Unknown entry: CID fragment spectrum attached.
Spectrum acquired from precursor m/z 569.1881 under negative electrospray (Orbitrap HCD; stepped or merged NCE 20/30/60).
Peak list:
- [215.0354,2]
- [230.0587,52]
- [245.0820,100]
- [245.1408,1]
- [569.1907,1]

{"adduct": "[M-H]-", "neutral_mass": "570.1949", "formula": "C26H34O14", "class": "Organic oxygen compounds / Organooxygen compounds", "groups": "ketone; phenol; alcohol; methoxy; glycoside; benzene ring", "smiles": "COc1cc(OC2OC(COC3OC(CO)C(O)C(O)C3O)C(O)C(O)C2O)c2c(O)c(C(C)=O)c(C)cc2c1", "name": "Torachrysone gentiobioside"}
